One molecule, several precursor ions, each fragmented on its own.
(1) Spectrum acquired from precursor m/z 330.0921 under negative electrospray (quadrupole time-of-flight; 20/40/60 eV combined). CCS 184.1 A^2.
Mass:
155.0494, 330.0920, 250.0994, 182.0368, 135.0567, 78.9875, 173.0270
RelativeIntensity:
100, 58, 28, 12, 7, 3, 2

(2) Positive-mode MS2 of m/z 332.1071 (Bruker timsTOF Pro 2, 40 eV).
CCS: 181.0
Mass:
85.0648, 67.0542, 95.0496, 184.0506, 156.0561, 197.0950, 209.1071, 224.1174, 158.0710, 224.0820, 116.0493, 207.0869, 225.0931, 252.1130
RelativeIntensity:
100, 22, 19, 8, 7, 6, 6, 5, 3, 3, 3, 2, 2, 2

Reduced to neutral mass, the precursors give 331.0994 from 330.0921 as [M-H]-; 331.0998 from 332.1071 as [M+H]+.
What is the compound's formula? C16H17N3O3S. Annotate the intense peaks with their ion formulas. from the [M-H]- precursor, 250.0994 C15H12N3O-, 182.0368 C10H4N3O-, 135.0567 C7H7N2O-. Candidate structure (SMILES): CS(=O)(=O)C1(c2nc(-c3cccc4[nH]ccc34)no2)CCCC1.
